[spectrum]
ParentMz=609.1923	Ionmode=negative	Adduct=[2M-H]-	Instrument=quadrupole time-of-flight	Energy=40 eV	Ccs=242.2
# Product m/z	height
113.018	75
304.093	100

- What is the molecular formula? C15H16FN3OS
- Write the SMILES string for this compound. C1CCC(NC(=O)Nc2ncc(C)s2)c2ccc(F)cc21
- Annotated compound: 1-(6-fluoro-1,2,3,4-tetrahydronaphthalen-1-yl)-3-(5-methyl-1,3-thiazol-2-yl)urea
